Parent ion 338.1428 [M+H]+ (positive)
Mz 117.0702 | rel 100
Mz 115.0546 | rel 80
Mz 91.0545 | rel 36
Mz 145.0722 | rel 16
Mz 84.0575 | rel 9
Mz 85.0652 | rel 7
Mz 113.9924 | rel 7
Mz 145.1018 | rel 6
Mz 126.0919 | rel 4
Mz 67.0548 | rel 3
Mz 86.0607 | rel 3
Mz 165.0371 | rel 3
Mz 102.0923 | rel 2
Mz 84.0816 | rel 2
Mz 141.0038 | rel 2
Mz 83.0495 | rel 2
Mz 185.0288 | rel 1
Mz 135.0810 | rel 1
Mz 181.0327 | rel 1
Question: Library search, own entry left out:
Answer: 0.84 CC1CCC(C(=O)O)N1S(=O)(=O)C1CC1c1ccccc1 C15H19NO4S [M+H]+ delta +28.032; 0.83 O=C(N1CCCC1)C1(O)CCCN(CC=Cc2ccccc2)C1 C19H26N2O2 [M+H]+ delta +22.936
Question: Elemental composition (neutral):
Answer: C17H23NO4S
Question: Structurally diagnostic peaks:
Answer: 91.0545 = benzyl/tropylium
Question: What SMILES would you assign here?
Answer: CC(C(=O)NCC1CCCO1)S(=O)(=O)c1ccc2c(c1)CCC2
Question: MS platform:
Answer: Bruker timsTOF Pro 2
Question: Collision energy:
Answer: 60 eV
Question: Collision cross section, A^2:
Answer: 180.8
